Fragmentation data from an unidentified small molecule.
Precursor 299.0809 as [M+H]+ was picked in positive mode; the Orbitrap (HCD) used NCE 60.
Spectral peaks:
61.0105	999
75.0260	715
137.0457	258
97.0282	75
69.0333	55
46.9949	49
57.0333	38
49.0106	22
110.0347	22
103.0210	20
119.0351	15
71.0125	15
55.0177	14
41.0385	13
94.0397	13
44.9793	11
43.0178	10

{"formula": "C11H14N4O4S", "class": "5-deoxy-5-thionucleosides", "smiles": "CSCC1OC(n2cnc3c(=O)nc[nH]c32)C(O)C1O", "name": "5'-Methylthioinosine"}
